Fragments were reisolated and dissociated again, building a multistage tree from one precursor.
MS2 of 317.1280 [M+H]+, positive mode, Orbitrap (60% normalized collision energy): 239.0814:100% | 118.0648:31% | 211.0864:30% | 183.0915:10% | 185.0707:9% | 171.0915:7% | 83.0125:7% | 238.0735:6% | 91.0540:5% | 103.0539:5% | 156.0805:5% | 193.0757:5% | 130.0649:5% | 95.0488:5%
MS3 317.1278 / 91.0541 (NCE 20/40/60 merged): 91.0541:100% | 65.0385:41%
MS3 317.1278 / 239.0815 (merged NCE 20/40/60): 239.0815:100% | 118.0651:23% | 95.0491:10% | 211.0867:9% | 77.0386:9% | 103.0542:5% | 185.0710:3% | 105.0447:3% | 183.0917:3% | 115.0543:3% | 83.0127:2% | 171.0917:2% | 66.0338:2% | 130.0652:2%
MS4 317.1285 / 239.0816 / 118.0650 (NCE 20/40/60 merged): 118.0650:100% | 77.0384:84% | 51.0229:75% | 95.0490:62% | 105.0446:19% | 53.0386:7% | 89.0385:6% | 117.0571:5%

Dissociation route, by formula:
C20H17N2O2+, minus C13H10N2O2 gives C7H7+
C20H17N2O2+, minus C6H6 gives C14H11N2O2+
FORMULA: C20H16N2O2
SMILES: Cc1c(C#N)c(O)c(Cc2ccccc2)c(=O)n1-c1ccccc1
